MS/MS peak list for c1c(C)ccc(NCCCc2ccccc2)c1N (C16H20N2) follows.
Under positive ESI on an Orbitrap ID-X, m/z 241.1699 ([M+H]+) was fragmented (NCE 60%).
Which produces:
{78.0462, 3.1}[C6H6+] {79.0540, 2.7}[C6H7+] {91.0540, 39.8}[C7H7+] {94.0649, 2.5}[C6H8N+] {104.0492, 3.0}[C7H6N+] {105.0571, 10.2}[C7H7N+] {106.0649, 17.2}[C7H8N+] {121.0759, 16.9}[C7H9N2+] {122.0837, 100.0}[C7H10N2+] {123.0914, 2.6}[C7H11N2+]
